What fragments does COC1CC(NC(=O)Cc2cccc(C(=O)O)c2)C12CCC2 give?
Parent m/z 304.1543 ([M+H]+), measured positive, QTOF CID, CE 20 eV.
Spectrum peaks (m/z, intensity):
≤ 5 %: 95.0860 [C7H11+]; 142.1231 [C8H16NO+] | 5–30 %: 77.0390 [C6H5+]; 91.0544 [C7H7+]; 93.0701 [C7H9+]; 125.0963 [C8H13O+]; 135.0441 [C8H7O2+]; 162.0558 [C9H8NO2+]; 272.1298 [C16H18NO3+]; 286.1440 [C17H20NO3+] | > 30 %: 110.0968 [C7H12N+]; 304.1549 [C17H22NO4+]
